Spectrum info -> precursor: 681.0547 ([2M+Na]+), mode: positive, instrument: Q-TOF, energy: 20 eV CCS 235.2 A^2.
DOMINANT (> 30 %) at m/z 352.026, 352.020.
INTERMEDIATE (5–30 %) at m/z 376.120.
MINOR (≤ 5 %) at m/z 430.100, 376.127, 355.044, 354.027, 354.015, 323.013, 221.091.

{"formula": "C14H10F3NO3S"}
